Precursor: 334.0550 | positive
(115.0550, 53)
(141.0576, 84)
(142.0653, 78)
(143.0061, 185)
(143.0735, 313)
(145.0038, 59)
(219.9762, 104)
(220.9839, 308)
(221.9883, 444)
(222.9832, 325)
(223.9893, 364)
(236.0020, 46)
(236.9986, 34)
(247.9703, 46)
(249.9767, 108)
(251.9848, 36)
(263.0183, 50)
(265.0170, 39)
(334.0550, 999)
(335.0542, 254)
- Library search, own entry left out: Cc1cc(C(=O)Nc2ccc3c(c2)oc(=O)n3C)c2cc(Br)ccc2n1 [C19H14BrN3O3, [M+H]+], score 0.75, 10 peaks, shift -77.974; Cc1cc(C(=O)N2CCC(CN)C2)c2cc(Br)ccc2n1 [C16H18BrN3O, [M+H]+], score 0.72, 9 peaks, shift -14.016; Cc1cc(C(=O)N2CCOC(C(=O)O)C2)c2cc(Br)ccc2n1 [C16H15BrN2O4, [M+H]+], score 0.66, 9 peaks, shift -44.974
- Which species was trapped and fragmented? [M+H]+
- Determine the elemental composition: C15H16BrN3O
- What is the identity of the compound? 1-(6-bromo-2-methylquinoline-4-carbonyl)pyrrolidin-3-amine
- Canonical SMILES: Cc1cc(C(=O)N2CCC(N)C2)c2cc(Br)ccc2n1
- Instrument: Bruker timsTOF Pro 2
- Collision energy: 20/40/60 eV combined
- Collision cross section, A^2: 169.5
